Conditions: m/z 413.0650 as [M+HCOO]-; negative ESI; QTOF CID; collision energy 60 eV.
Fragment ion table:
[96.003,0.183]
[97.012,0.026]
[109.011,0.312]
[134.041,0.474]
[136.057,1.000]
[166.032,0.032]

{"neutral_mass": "368.0665", "formula": "C16H17FN2O3S2", "fragments": "166.032 C8H8NOS-; 136.057 C8H7FN-; 134.041 C8H5FN-; 96.003 C5H4S-", "smiles": "c1cc(S(=O)(=O)N2CCc3cc(F)ccc32)sc1CCNC(C)=O", "name": "N-(2-{5-[(5-fluoro-2,3-dihydro-1H-indol-1-yl)sulfonyl]thiophen-2-yl}ethyl)acetamide"}
